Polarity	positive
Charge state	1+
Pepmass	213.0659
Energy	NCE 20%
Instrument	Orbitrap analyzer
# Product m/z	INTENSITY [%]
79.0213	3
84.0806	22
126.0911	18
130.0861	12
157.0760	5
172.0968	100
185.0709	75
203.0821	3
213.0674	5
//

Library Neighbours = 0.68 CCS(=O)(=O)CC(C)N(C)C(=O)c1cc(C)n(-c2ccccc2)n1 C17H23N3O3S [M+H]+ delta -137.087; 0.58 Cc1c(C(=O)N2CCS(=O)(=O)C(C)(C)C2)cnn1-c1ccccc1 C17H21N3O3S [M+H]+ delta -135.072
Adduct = [M+H-H2O]+
Candidate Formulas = C12H10N2O3 (+0.2 ppm), C10H12F2N2S (+1.1 ppm), C8H14F3O2P (+3.6 ppm), C6H11N6O2P (+4.7 ppm); 10 CHNOPSFCl formulas within 5 ppm
Formula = C12H10N2O3
Smiles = O=C(O)Cn1nc(-c2ccccc2)ccc1=O
